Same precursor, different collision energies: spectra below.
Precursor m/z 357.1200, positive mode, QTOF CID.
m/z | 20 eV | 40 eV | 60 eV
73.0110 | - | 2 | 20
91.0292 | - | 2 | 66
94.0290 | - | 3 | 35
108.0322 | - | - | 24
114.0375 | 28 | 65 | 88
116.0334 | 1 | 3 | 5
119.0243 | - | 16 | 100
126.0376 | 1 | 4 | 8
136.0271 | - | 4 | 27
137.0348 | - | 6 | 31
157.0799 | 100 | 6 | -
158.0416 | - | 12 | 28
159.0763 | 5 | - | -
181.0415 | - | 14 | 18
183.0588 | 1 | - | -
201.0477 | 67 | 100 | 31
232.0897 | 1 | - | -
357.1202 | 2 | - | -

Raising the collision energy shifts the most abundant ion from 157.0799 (C7H13N2S+) to 119.0243 (C6H3N2O+).
{"adduct": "[M+H]+", "fragments": "181.0415 C8H6FN2O2+; 158.0416 C7H6F2NO+; 157.0799 C7H13N2S+; 137.0348 C6H5N2O2+; 136.0271 C6H4N2O2+; 119.0243 C6H3N2O+; 114.0375 C5H8NS+; 108.0322 C5H4N2O+", "formula": "C15H18F2N4O2S", "smiles": "Cc1cnc(CCN(C)C(=O)Nc2cccc(OCC(F)F)n2)s1", "name": "1-[6-(2,2-difluoroethoxy)pyridin-2-yl]-3-methyl-3-[2-(5-methyl-1,3-thiazol-2-yl)ethyl]urea"}
